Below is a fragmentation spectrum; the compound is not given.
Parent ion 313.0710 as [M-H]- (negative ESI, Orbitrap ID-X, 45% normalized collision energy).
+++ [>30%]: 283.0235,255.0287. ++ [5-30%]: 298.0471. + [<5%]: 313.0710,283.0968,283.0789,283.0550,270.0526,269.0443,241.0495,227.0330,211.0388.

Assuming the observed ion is [M-H]-, M is 313.0710 + 1.0073 = 314.0783 Da.
At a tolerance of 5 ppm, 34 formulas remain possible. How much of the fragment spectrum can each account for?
C15H16F2O3S -1.7 ppm, 98%
C9H15F5O6 -1.9 ppm, 98%
C17H14O6 -2.4 ppm, 98%
Parsimony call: C17H14O6 (-2.4 ppm, RDBE 11) beats C9H15F5O6, which covers the fragments equally but needs more heteroatom kinds.
Fragments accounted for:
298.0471 C16H10O6-, loss of a methyl radical (CH3)
283.0235 C15H7O6-, loss of C2H6
269.0443 C15H9O5-, loss of C2H4O
255.0287 C14H7O5-, loss of C3H6O
Predicted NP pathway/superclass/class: Shikimates and Phenylpropanoids > Flavonoids > Flavonols
Occurs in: Tanacetum microphyllum, Agnorhiza bolanderi, Zingiber zerumbet and others
Confirmed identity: Ermanin, C17H14O6, COc1ccc(-c2oc3cc(O)cc(O)c3c(=O)c2OC)cc1
